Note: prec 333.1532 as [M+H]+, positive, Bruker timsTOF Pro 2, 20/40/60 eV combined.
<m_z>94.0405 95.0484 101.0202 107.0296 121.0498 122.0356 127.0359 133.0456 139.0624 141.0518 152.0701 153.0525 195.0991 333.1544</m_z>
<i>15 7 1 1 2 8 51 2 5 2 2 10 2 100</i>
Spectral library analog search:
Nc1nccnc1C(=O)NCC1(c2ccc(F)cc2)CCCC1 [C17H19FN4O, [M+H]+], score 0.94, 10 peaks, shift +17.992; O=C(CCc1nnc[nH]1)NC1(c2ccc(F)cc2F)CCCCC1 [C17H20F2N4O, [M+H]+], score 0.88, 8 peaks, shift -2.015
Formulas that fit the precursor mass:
C11H26ClFN4O2S (+3.1 ppm), C17H18F2N4O (+3.2 ppm), C13H27Cl2FN2O2 (+7.7 ppm), C14H24F4O2S (+7.9 ppm); 49 CHNOPSFCl formulas within 10 ppm
Best-fit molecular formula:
C17H18F2N4O
Output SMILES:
Nc1nccnc1C(=O)NCC1(c2c(F)cccc2F)CCCC1
